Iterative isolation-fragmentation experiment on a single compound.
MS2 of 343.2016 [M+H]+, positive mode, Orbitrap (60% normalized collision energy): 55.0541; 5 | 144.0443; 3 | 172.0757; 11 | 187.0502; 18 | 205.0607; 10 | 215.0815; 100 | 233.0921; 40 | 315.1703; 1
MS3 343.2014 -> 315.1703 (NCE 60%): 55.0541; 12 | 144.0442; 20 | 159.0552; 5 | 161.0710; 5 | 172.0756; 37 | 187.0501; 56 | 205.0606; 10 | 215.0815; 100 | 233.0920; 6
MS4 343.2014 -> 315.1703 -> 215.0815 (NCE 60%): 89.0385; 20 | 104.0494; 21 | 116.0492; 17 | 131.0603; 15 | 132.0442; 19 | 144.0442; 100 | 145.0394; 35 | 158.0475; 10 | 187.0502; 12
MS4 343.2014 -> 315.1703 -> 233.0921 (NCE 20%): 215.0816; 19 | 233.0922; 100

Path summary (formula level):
C20H27N2O3+ -(C2H4)-> C18H23N2O3+ -(C6H12O)-> C12H11N2O2+
C20H27N2O3+ -(C2H4)-> C18H23N2O3+ -(C6H10)-> C12H13N2O3+
Formula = C20H26N2O3
Smiles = CCOC(=O)c1cnc2ccc(OCC)cc2c1NC1CCCCC1
